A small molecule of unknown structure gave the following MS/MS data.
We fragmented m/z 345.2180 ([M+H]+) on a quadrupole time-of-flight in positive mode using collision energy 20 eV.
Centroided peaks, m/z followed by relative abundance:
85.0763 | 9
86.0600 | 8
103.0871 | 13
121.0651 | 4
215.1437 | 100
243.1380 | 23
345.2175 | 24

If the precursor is [M+H]+, then M = 345.2180 - 1.0073 = 344.2107 Da.
Taking C20H28N2O3 from the 27 candidates at 10 ppm (+2.1 ppm error, RDBE 8).
Formulas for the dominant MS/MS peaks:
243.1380 C16H19O2+, loss of C4H10N2O
215.1437 C15H19O+, loss of C5H10N2O2
121.0651 C8H9O+, loss of C12H20N2O2
103.0871 C4H11N2O+, loss of C16H18O2
86.0600 C4H8NO+, loss of C16H21NO2
85.0763 C4H9N2+, loss of C16H20O3
This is 4-({2-[(3-methoxyphenyl)methyl]bicyclo[2.2.1]heptan-2-yl}formamido)butanamide (C20H28N2O3): COc1cccc(CC2(C(=O)NCCCC(N)=O)CC3CCC2C3)c1
